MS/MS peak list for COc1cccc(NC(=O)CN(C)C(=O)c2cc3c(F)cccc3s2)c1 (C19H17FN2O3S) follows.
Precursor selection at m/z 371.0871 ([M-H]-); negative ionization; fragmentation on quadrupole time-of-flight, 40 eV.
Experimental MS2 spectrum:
strong (>30%): 151.0015 [C8H4FS-]
medium (5-30%): 122.0609 [C7H8NO-] 165.0184 204.0543 [C10H8N2O3-] 232.9991
weak (<5%): 149.0491 207.0119 219.0794
